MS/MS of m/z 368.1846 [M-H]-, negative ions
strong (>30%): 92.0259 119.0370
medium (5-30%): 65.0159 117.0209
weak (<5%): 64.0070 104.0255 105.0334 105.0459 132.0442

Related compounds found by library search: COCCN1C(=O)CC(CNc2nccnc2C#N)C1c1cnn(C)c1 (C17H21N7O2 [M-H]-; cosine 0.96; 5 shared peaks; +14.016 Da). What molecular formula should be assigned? C18H23N7O2. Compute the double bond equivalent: 11. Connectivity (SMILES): COCCN1C(=O)CC(CNc2cnc(C#N)cn2)C1c1cnn(C)c1C. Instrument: Bruker timsTOF Pro 2. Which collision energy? 60 eV. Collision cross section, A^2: 190.8.
